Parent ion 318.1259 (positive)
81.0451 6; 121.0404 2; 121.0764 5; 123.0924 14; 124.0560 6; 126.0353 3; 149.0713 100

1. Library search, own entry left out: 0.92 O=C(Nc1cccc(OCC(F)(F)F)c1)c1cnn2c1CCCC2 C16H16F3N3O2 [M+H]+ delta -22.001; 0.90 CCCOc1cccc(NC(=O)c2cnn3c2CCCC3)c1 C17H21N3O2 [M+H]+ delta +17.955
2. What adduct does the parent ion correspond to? [M+H]+
3. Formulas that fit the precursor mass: C10H24ClN3O4S (+3.2 ppm), C16H16FN3O3 (+3.3 ppm), C16H16F5N (-5.3 ppm), C11H25ClNO5P (+8.6 ppm), C14H16ClN7 (+9.6 ppm); 51 CHNOPSFCl formulas within 10 ppm
4. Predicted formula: C16H16FN3O3
5. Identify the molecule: 2-(2-fluoro-4-{4H,5H,6H,7H-pyrazolo[1,5-a]pyridine-3-amido}phenyl)acetic acid
6. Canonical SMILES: O=C(O)Cc1ccc(NC(=O)c2cnn3c2CCCC3)cc1F
7. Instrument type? Bruker timsTOF Pro 2
8. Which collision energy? 40 eV
9. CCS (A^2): 169.7
